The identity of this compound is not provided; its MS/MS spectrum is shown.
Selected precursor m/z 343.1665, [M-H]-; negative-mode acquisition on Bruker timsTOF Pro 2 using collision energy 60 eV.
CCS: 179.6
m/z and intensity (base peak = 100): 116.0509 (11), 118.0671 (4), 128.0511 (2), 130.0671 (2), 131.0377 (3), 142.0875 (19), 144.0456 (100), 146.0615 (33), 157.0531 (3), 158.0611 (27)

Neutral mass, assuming [M-H]-: 343.1665 + 1.0073 = 344.1738 Da.
Candidate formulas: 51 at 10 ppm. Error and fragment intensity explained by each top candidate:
C19H24N2O4 +0.5 ppm, 100%
C12H24N8O2S -1.5 ppm, 99%
C13H25N6O3P +3.5 ppm, 99%
C12H21FN8O3 +5.0 ppm, 99%
C17H21FN6O -6.7 ppm, 100%
Coverage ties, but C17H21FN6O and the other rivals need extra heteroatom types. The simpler C19H24N2O4 is right (+0.5 ppm; RDBE 9).
Given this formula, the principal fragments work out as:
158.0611 C10H8NO-, loss of C9H15NO3
146.0615 C9H8NO-, loss of C10H15NO3
144.0456 C9H6NO-, loss of C10H17NO3
142.0875 C7H12NO2-, loss of C12H11NO2
118.0671 C8H8N-, loss of C11H15NO4
116.0509 C8H6N-, loss of C11H17NO4
It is 2-{1-[3-(2-oxo-1,2,3,4-tetrahydroquinolin-3-yl)propanoyl]piperidin-3-yl}acetic acid, C19H24N2O4; SMILES string O=C(O)CC1CCCN(C(=O)CCC2Cc3ccccc3NC2=O)C1.
